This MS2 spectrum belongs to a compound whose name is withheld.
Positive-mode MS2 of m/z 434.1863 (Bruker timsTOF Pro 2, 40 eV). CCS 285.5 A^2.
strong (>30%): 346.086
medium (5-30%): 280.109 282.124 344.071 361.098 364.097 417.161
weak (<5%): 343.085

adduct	[M+H]+
neutral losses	H3N (ammonia) to 417.161; C4H11N (diethylamine) to 361.098
formula	C20H27N5O4S
smiles	CCN(CC)C(=O)c1ccc(S(=O)(=O)N2CCCC(c3cc(C(N)=O)[nH]n3)C2)cc1
